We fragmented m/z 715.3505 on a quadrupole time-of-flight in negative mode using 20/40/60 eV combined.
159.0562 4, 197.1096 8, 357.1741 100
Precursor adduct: [2M-H]-
Q: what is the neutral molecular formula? C22H22N4O
Fragment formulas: 357.1741 C22H21N4O-, 197.1096 C13H13N2-, 159.0562 C9H7N2O-
Present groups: amide, nitrile, benzene ring, piperidine, imidazole
Name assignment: 4-{4-[(1H-1,3-benzodiazol-2-yl)methyl]piperidine-1-carbonyl}-3-methylbenzonitrile
Which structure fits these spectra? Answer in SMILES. Cc1cc(C#N)ccc1C(=O)N1CCC(Cc2nc3ccccc3[nH]2)CC1
